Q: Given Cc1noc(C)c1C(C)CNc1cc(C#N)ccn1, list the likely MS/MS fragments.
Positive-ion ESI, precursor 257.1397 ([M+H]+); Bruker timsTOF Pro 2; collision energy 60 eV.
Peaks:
s over 30% | 80.0500 [C5H6N+], 81.0576 [C5H7N+], 94.0656 [C6H8N+], 103.0295 [C6H3N2+]
m 5 to 30% | 76.0187 [C5H2N+], 77.0390, 96.0810 [C6H10N+], 105.0450 [C6H5N2+]
